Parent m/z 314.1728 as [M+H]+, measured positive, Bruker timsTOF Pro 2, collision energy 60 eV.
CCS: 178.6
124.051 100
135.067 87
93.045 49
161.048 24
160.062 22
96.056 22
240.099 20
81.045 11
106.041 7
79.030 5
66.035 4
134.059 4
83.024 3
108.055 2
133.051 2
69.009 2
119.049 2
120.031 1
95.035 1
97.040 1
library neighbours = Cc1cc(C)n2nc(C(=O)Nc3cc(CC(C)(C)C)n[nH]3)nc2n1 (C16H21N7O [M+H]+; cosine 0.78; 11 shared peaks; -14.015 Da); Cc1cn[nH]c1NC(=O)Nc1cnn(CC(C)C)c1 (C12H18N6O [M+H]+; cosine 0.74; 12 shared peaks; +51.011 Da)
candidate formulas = C13H28ClNO5 (-0.2 ppm), C15H19N7O (+1.3 ppm), C12H20FN7O2 (-2.3 ppm), C14H23F4NO2 (-3.1 ppm), C20H21F2N (+4.2 ppm); 28 CHNOPSFCl formulas within 10 ppm
formula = C15H19N7O
fragments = 161.048 C7H5N4O+, 160.062 C7H6N5+, 135.067 C6H7N4+, 124.051 C5H6N3O+, 96.056 C4H6N3+
smiles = CCC(C)n1nc(NC(=O)c2nc3nccc(C)n3n2)cc1C
name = N-[1-(butan-2-yl)-5-methyl-1H-pyrazol-3-yl]-7-methyl-[1,2,4]triazolo[1,5-a]pyrimidine-2-carboxamide
